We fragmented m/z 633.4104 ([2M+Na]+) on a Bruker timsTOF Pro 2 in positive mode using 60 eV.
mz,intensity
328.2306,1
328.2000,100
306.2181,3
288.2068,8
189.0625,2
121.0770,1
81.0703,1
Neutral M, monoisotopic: 305.2103. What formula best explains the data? C17H27N3O2. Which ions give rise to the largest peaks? 328.2000 C17H27N3NaO2+, 288.2068 C17H26N3O+. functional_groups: amide; alcohol; pyrrolidine. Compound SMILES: Cc1nc(C)c(C(=O)N2CCCC2(CO)CC(C)C)nc1C. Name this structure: [2-(2-methylpropyl)-1-(3,5,6-trimethylpyrazine-2-carbonyl)pyrrolidin-2-yl]methanol.
